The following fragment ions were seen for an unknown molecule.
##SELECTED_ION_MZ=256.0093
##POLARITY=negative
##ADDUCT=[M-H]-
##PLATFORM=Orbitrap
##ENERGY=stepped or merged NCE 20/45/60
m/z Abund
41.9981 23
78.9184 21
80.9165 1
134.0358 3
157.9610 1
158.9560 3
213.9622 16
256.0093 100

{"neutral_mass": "257.0164", "precursor_ion": "C9H11BrN3O-", "formula": "C9H12BrN3O", "smiles": "O=C(c1n[nH]c(C)c1Br)N1CC(C)C1"}
